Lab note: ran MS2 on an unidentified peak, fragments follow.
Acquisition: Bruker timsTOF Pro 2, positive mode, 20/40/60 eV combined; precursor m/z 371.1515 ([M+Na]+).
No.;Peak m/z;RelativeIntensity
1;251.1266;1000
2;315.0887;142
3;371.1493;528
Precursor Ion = C17H24N4NaO2S+
Fragments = 315.0887 C13H16N4NaO2S+; 251.1266 C13H16N4Na+
Neutral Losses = C4H8 (butene) to 315.0887
Formula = C17H24N4O2S
Groups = sulfone, pyridine, piperidine, pyrazole
Smiles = CC(C)(C)S(=O)(=O)c1ccc(N2CCC(n3cccn3)CC2)cn1
